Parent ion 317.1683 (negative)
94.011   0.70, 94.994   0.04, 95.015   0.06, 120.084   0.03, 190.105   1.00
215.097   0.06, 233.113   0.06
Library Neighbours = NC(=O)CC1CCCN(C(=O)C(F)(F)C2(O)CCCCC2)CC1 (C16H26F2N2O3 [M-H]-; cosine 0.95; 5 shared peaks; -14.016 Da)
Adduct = [M-H]-
Neutral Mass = 318.1755
Candidate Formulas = C15H24F2N2O3 (+0.2 ppm), C13H26F4N2S (+0.9 ppm), C10H22N8O4 (-2.6 ppm), C16H31O2PS (-8.4 ppm), C23H23F (-8.8 ppm); 27 CHNOPSFCl formulas within 10 ppm
Formula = C15H24F2N2O3
Smiles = NC(=O)CC1CCCN(C(=O)C(F)(F)C2(O)CCCC2)CC1
Name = 2-{1-[2,2-difluoro-2-(1-hydroxycyclopentyl)acetyl]azepan-4-yl}acetamide
Instrument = Bruker timsTOF Pro 2
Collision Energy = 40 eV
Ccs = 166.7
